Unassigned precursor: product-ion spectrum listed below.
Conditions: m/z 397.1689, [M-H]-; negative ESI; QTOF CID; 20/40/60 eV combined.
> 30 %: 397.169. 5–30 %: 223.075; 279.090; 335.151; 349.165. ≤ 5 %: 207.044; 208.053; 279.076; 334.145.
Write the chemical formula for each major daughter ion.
349.165 C20H21N4O2-; 335.151 C19H19N4O2-; 279.090 C15H11N4O2-; 208.053 C12H6N3O-
Peak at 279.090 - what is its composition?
C15H11N4O2-
Which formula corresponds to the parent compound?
C21H26N4O2S
How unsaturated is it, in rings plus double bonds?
11
Predicted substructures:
amide; thioether; benzene ring; pyridine; imidazole
Connectivity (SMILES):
CCC(CC)(CNC(=O)c1cccc(-c2c[nH]c3nc(=O)n(C)c-3c2)c1)SC
